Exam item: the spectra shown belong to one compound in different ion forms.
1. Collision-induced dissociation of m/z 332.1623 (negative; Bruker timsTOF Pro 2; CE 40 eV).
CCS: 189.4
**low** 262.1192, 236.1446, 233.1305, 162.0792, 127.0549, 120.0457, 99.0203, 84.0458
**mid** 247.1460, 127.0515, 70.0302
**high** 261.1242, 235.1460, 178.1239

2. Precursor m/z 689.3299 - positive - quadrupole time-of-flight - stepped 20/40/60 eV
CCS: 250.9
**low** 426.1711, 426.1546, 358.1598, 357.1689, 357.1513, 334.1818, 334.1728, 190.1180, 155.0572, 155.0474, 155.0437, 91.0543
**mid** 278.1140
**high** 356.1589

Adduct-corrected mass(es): 333.1696 from 332.1623 as [M-H]-, 333.1703 from 689.3299 as [2M+Na]+.
1. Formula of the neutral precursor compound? C17H23N3O4
2. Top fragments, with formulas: from the [2M+Na]+ precursor, 356.1589 C17H23N3NaO4+, 278.1140 C13H16N3O4+, 155.0572 C8H8N2Na+, 155.0474 C9H8NaO+
3. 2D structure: CC(C)(C)OCc1cccc(NC(=O)CN2CCC(=O)NC2=O)c1
4. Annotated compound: N-{3-[(tert-butoxy)methyl]phenyl}-2-(2,4-dioxo-1,3-diazinan-1-yl)acetamide
